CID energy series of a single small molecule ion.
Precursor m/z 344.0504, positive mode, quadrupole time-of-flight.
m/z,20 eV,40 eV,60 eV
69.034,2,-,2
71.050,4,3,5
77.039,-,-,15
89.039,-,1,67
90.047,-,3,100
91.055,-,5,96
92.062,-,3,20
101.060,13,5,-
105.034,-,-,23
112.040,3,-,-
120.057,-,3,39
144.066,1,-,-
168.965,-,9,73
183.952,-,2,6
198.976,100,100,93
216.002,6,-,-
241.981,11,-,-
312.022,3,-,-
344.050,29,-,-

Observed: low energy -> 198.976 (C8H8BrO+) base peak; high energy -> 90.047 (C7H6+) base peak.
Which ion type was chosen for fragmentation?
[M+H]+
Write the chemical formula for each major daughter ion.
241.981 C9H9BrNO2+, 198.976 C8H8BrO+, 168.965 C7H6Br+, 120.057 C8H8O+, 105.034 C7H5O+, 101.060 C5H9O2+, 92.062 C7H8+, 91.055 C7H7+
Top-ranked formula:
C14H18BrNO4
Annotation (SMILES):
COc1cc(Br)cc(CNC(=O)C2(OC)CCOC2)c1
